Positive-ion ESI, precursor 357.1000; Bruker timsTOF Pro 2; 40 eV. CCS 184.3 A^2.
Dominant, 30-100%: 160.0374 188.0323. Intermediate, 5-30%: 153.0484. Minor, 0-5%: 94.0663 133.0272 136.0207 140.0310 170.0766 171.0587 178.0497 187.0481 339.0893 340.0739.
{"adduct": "[M+H]+", "neutral_mass": "356.0919", "fragments": "188.0323 C8H5F3NO+, 160.0374 C7H5F3N+, 153.0484 C7H9N2S+, 140.0310 C7H4F2N+", "formula": "C15H15F3N4OS", "rdbe": "9", "smiles": "N(C(=O)c1cc(C(F)(F)F)cnc1C)c1nc2c(s1)CC(N)CC2", "name": "N-[(6S)-6-amino-4,5,6,7-tetrahydro-1,3-benzothiazol-2-yl]-2-methyl-5-(trifluoromethyl)pyridine-3-carboxamide"}
